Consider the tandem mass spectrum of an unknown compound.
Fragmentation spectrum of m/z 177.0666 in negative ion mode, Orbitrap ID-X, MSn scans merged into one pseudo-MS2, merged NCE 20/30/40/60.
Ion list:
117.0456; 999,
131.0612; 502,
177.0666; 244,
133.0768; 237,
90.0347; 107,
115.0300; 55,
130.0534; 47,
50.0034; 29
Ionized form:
[M-H]-
Which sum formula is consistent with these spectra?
C9H10N2O2
Output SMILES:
O=C(O)C1CCc2ncncc2C1
